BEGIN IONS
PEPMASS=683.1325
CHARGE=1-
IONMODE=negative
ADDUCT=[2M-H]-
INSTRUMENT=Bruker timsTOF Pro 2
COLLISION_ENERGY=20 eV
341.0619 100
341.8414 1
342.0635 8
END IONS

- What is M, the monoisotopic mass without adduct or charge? 342.0686
- Which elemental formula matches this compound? C14H15FN2O5S
- State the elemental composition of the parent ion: C28H29F2N4O10S2-
